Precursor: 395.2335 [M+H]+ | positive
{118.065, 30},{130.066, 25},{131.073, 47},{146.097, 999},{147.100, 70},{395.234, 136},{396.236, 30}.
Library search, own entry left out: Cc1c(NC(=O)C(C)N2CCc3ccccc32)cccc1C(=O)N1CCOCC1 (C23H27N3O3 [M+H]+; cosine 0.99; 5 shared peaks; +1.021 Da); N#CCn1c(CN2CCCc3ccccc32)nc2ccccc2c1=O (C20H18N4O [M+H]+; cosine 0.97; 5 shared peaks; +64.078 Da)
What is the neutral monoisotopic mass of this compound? 394.2256
Molecular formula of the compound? C24H30N2O3
Formula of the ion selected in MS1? C24H31N2O3+
Can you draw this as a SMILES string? COc1ccc(C2(CNC(=O)C(C)N3CCc4ccccc43)CCOCC2)cc1
Instrument: Bruker timsTOF Pro 2
Energy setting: stepped 20/40/60 eV
Collision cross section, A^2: 198.2
